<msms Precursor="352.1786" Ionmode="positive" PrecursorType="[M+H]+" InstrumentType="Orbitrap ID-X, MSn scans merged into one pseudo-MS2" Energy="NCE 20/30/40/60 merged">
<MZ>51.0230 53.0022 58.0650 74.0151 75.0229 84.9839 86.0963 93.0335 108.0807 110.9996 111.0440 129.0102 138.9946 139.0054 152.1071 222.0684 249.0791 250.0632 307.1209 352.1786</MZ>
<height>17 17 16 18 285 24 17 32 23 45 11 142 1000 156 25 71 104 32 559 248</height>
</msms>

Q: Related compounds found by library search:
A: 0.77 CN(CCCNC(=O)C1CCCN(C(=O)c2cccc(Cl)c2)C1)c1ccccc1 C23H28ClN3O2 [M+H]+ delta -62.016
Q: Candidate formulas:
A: C18H26ClN3O2 (-0.1 ppm), C16H22FN5O3 (+1.9 ppm), C13H27Cl2N7 (+2.3 ppm), C14H24F3N5S (+2.5 ppm); 20 CHNOPSFCl formulas within 5 ppm
Q: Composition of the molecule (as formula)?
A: C18H26ClN3O2
Q: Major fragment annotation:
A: 307.1209 C16H20ClN2O2+, 250.0632 C13H13ClNO2+, 249.0791 C13H14ClN2O+, 222.0684 C12H13ClNO+, 138.9946 C7H4ClO+, 110.9996 C6H4Cl+, 93.0335 C6H5O+, 75.0229 C6H3+
Q: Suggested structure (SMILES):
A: CN(C)CCCNC(=O)C1CCN(C(=O)c2ccccc2Cl)CC1
